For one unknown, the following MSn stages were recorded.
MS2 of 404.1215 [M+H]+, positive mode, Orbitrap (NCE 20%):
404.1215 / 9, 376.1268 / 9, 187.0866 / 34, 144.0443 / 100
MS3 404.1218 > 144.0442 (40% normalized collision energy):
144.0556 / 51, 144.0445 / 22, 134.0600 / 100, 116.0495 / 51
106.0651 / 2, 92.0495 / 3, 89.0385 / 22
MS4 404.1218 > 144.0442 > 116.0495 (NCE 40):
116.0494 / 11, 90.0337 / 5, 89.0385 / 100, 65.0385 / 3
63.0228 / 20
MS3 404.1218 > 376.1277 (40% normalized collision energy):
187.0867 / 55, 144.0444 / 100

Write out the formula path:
C20H17F3N3O3+ -(C11H11F3N2O2)-> C9H6NO+ -(CO)-> C8H6N+
C20H17F3N3O3+ -(CO)-> C19H17F3N3O2+
Question: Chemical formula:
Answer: C20H16F3N3O3
Question: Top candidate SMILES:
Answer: O=C1NCCN(C(=O)c2ccc3cc[nH]c3c2)C1c1ccc(OC(F)(F)F)cc1
